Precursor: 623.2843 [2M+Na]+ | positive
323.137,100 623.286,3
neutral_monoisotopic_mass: 300.1474. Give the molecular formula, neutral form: C17H20N2O3. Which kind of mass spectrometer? Bruker timsTOF Pro 2. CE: 20 eV. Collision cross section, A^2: 251.6.
